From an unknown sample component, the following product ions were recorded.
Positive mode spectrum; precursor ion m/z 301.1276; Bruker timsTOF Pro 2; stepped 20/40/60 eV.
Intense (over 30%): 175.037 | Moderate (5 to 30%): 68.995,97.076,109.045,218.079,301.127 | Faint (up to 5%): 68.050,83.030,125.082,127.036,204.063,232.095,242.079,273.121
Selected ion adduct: [M+H]+
Formula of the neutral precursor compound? C13H15F3N4O
Putative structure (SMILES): CN(Cc1ccc(OC(F)(F)F)cc1)Cc1cn(C)nn1
Best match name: methyl[(1-methyl-1H-1,2,3-triazol-4-yl)methyl]{[4-(trifluoromethoxy)phenyl]methyl}amine
